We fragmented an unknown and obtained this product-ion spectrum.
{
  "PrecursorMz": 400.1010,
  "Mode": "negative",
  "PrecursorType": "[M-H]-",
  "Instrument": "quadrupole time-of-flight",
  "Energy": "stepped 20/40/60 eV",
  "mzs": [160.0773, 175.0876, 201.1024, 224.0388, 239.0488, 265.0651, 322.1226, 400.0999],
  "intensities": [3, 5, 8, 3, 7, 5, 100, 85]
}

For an [M-H]- ion, the uncharged species has mass 400.1010 + 1.0073 = 401.1083 Da.
169 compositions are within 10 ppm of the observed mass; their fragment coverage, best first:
C16H23N3O5S2 +0.9 ppm, 100%
C15H21FN5O3PS -1.0 ppm, 100%
C9H20F4N5O6P -1.1 ppm, 100%
C16H21ClFN5O2S -1.4 ppm, 100%
C18H20N5O2PS +1.9 ppm, 100%
Candidate C16H23N3O5S2 preferred (+0.9 ppm, RDBE 7); candidates such as C9H20F4N5O6P achieve the same coverage only with more heteroatom kinds.
Peak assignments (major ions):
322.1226 C15H20N3O3S-, loss of CH2O2S
265.0651 C12H13N2O3S-, loss of C4H9NO2S
239.0488 C10H11N2O3S-, loss of C6H11NO2S
224.0388 C10H10NO3S-, loss of C6H12N2O2S
160.0773 C10H10NO-, loss of C6H12N2O4S2
So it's CS(=O)(=O)N1CCC(NS(=O)(=O)c2ccc(N3CCCC3=O)cc2)CC1, which fits C16H23N3O5S2.
